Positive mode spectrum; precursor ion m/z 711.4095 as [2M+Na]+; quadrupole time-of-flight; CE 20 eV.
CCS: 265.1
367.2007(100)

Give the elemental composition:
C20H28N2O3
